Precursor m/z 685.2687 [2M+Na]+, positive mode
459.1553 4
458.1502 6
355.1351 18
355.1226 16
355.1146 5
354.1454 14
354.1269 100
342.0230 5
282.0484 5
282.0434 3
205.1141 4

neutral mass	331.1395
formula	C16H20F3NO3
rdbe	6
groups	amide, methoxy, benzene ring, trifluoromethyl
smiles	COc1ccc(CNC(=O)CC(F)(F)F)cc1OC1CCCC1
instrument	Bruker timsTOF Pro 2
collision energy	40 eV
ccs	244.8
